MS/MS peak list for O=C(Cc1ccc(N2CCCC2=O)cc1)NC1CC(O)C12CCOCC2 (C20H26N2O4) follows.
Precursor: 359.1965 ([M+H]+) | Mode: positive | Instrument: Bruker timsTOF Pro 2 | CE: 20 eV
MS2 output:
Large [30-100%]: 140.1076 [C8H14NO+] 174.0921 [C11H12NO+] 202.0869 [C12H12NO2+] 219.1136 [C12H15N2O2+] 341.1869 [C20H25N2O3+] 359.1969 [C20H27N2O4+]. Medium [5-30%]: 110.0969 [C7H12N+] 122.0974 [C8H12N+] 123.0810 [C8H11O+] 158.1183 [C8H16NO2+] 201.1033 [C12H13N2O+] 231.1138 [C13H15N2O2+] 311.1760 [C19H23N2O2+] 323.1766 [C20H23N2O2+]. Small [0-5%]: 95.0865 [C7H11+] 105.0706 [C8H9+].
